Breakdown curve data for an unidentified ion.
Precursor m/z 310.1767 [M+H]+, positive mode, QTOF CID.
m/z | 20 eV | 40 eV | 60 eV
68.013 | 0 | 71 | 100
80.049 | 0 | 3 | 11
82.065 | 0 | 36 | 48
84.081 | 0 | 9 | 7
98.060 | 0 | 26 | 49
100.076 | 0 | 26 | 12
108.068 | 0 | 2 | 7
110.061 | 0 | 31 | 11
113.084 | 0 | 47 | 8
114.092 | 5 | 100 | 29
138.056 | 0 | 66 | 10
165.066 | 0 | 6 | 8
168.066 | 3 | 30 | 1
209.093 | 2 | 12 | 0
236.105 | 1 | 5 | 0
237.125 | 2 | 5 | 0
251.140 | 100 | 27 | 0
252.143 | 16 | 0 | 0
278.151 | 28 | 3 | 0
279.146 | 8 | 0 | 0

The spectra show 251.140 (C13H19N2O3+) as the strongest signal at low energy, with 68.013 (C3H2NO+) taking its place at high energy.
- List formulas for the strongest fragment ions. 278.151 C14H20N3O3+, 251.140 C13H19N2O3+, 209.093 C10H13N2O3+, 168.066 C8H10NO3+, 138.056 C7H8NO2+, 114.092 C6H12NO+, 113.084 C6H11NO+, 110.061 C6H8NO+
- Which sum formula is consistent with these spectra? C15H23N3O4
- Putative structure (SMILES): CNC(=O)C1(COC)CCCN1C(=O)c1cc(C(C)C)no1
